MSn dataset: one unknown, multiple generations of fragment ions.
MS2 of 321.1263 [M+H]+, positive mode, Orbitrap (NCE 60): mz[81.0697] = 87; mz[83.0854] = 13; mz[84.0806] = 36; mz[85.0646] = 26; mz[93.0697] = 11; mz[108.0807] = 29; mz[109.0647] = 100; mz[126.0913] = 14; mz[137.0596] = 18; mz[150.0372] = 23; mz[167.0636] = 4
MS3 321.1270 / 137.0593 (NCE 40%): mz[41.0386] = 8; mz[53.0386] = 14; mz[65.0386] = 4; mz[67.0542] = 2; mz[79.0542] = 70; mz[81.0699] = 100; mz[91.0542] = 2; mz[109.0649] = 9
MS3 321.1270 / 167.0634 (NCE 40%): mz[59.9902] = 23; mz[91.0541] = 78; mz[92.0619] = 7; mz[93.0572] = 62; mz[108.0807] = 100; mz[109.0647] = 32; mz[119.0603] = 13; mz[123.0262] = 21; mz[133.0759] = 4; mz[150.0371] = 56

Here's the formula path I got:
C16H21N2O3S+, minus C8H12N2OS gives C8H9O2+
C16H21N2O3S+, minus C8H10O3 gives C8H11N2S+
Question: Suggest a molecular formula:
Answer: C16H20N2O3S
Question: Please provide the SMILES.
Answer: Cc1cccc(NC(=S)NC(=O)CC2CC(C)(C)OC2=O)c1
